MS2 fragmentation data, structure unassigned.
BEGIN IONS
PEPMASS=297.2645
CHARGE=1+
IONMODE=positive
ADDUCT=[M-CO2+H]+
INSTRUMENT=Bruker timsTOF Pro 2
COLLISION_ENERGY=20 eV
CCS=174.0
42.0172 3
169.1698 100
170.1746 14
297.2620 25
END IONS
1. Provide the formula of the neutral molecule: C17H32N4O3
2. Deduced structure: C(=O)(CN1CCC(CN2CC(C)OC(C)C2)CC1)NC(=O)NCC
